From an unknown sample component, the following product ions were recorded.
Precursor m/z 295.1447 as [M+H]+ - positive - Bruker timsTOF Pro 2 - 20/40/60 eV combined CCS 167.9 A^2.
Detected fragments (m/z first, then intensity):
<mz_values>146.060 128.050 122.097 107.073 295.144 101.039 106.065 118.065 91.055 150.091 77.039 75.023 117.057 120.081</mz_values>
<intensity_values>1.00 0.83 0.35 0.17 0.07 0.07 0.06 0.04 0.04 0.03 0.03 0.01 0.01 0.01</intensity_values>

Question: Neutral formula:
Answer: C18H18N2O2
Question: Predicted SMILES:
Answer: Cc1ccc(N(C)C(=O)C2CC(=O)Nc3ccccc32)cc1
